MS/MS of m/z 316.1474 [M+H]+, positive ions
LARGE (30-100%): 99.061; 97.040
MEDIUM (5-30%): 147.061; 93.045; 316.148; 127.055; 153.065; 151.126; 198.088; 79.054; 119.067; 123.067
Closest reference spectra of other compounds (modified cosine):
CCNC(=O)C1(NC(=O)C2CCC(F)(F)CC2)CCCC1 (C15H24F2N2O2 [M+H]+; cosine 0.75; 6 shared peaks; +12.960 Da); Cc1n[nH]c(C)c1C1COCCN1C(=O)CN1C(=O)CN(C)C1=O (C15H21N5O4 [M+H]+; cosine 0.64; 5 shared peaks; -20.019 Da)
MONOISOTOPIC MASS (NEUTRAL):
315.1394
From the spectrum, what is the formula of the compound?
C14H19F2N3O3
Structural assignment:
Cc1noc(COC2CN(C(=O)C3CCCC(F)(F)C3)C2)n1
Putative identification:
5-({[1-(3,3-difluorocyclohexanecarbonyl)azetidin-3-yl]oxy}methyl)-3-methyl-1,2,4-oxadiazole
Which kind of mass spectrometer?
Bruker timsTOF Pro 2
Energy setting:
40 eV
CCS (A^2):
166.3
